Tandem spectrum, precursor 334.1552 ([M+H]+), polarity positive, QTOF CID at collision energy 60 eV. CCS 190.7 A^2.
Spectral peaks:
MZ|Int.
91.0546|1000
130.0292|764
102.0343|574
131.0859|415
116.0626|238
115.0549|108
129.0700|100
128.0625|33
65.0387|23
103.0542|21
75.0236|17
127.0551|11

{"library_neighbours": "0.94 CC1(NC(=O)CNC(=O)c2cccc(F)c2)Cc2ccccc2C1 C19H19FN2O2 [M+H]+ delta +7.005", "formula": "C20H19N3O2", "fragments": "130.0292 C8H4NO+, 102.0343 C7H4N+, 91.0546 C7H7+", "smiles": "CC1(NC(=O)CNC(=O)c2ccc(C#N)cc2)Cc2ccccc2C1"}
